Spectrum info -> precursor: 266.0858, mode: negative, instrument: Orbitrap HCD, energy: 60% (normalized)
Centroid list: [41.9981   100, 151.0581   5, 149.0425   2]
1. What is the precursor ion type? [M-H]-
2. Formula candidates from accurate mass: C11H11F2N5O (-0.3 ppm), C13H17NO3S (+0.6 ppm), C11H19F2NS2 (+1.4 ppm), C13H15ClFN3 (-2.9 ppm); 10 CHNOPSFCl formulas within 5 ppm
3. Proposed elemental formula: C13H17NO3S
4. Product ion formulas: 151.0581 C9H11S-; 41.9981 CNO-
5. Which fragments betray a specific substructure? 41.9981 = cyanate
6. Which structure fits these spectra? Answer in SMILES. O=C(O)CCNC(=O)c1cc2c(s1)CCCCC2
